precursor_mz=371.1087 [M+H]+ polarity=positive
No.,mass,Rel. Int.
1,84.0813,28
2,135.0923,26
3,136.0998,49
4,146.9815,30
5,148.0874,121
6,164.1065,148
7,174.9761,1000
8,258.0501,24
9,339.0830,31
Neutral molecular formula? C16H17ClF2N4O2. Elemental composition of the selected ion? C16H18ClF2N4O2+. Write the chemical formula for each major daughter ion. 174.9761 C7H2ClF2O+, 148.0874 C8H10N3+, 136.0998 C8H12N2+. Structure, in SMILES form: COCc1n[nH]c(C2CCCCN2C(=O)c2cc(F)c(F)cc2Cl)n1. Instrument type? Bruker timsTOF Pro 2. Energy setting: 40 eV. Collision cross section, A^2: 179.3.
